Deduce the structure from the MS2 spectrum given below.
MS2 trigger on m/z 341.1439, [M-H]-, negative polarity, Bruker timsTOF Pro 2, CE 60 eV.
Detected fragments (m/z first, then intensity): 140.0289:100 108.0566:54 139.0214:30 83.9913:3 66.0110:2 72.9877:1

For [M-H]- the neutral molecule weighs 341.1439 + 1.0073 = 342.1512.
For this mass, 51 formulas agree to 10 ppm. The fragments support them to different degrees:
C18H22N4OS -0.7 ppm, 100%
C10H24ClFN8S -1.6 ppm, 100%
C13H22F4N4S +3.1 ppm, 100%
C11H19FN10S +3.8 ppm, 100%
Fragment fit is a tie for C18H22N4OS and C13H22F4N4S. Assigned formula C18H22N4OS (-0.7 ppm, RDBE 10).
Peak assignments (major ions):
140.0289 C5H6N3S-, loss of C13H15NO
108.0566 C5H6N3-, loss of C13H15NOS
Taken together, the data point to Cc1cc(C)c(N2CCC(Sc3nnc(C4CC4)[nH]3)C2=O)c(C)c1 (C18H22N4OS).
